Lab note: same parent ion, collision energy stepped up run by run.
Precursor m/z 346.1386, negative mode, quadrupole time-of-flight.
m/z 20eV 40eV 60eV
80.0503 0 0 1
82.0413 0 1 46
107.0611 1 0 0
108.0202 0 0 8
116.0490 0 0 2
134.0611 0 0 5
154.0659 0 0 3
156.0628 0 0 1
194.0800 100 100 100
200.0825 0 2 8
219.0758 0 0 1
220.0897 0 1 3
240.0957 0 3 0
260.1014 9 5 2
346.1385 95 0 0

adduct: [M-H]-
fragments: 194.0800 C8H11F3NO-, 82.0413 C3H4N3-
formula: C15H20F3N3O3
smiles: CC(C)(C(=O)O)n1ccc(NC(=O)C2CCCC(C(F)(F)F)C2)n1
name: 2-methyl-2-{3-[3-(trifluoromethyl)cyclohexaneamido]-1H-pyrazol-1-yl}propanoic acid
